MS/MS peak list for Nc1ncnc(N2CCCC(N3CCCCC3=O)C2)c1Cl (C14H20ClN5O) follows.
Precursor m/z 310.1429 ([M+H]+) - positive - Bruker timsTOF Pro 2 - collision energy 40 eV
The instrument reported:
157.028=100
183.043=32
184.064=6
211.076=92
310.143=7
